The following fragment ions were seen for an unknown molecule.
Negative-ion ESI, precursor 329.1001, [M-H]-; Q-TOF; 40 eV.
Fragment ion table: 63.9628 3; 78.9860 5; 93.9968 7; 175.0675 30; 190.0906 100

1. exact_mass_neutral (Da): 330.1072
2. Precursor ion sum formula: C14H21N2O3S2-
3. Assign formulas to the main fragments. 190.0906 C8H16NO2S-; 175.0675 C7H13NO2S-; 93.9968 CH4NO2S-; 78.9860 CH3O2S-
4. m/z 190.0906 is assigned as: C8H16NO2S-
5. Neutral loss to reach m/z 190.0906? C6H5NOS
6. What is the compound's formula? C14H22N2O3S2
7. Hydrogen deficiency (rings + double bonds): 5
8. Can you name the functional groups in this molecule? amide; sulfonamide; thiophene
9. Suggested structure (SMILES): CC1CCC(NS(=O)(=O)CC(=O)NCc2cccs2)CC1
